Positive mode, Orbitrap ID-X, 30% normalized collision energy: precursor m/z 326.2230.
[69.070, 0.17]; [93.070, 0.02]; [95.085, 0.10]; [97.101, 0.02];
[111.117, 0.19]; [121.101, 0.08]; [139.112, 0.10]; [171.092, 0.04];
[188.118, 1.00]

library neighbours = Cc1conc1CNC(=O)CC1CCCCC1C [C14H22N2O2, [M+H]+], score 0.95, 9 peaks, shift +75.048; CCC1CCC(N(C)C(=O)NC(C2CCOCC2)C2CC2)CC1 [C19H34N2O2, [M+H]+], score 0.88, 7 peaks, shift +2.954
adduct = [M+H]+
candidate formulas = C12H29ClFN7 (+0.1 ppm), C20H27N3O (+1.0 ppm), C10H25F2N9O (+2.2 ppm), C17H28FN3O2 (-2.6 ppm); 9 CHNOPSFCl formulas within 5 ppm
formula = C20H27N3O
fragments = 188.118 C11H14N3+; 139.112 C9H15O+; 111.117 C8H15+; 95.085 C7H11+; 69.070 C5H9+
smiles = CC1CCCCC1CC(=O)N1CCC(C#N)(c2ccccn2)CC1
